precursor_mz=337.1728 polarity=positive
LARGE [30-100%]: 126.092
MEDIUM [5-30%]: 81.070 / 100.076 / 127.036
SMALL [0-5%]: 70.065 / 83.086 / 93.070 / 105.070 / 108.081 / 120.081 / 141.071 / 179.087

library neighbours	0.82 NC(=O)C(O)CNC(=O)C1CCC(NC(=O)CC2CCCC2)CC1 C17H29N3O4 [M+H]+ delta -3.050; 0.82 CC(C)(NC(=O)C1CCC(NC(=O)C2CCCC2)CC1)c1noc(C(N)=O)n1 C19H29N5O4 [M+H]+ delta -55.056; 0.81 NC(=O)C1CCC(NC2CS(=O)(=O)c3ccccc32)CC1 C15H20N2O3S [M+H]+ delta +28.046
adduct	[M+H]+
candidate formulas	C20H26ClFO (-0.3 ppm), C18H22F2N2O2 (+1.8 ppm), C18H25FN2OS (-4.9 ppm); 40 CHNOPSFCl formulas within 10 ppm
formula	C18H22F2N2O2
rdbe	8
smiles	O=C(Cc1cc(F)ccc1F)NC1CCCC(C(=O)NC2CC2)C1
instrument	Bruker timsTOF Pro 2
collision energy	40 eV
ccs	178.7
